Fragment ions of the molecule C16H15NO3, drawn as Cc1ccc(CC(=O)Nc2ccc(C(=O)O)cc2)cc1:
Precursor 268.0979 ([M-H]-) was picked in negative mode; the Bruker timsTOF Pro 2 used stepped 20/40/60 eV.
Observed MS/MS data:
S (>30%) at m/z 92.050 [C6H6N-]	132.046 [C8H6NO-]	224.108 [C15H14NO-]	268.098 [C16H14NO3-].
M (5-30%) at m/z 118.030 [C7H4NO-]	162.021 [C8H4NO3-].
CCS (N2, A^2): 180.6
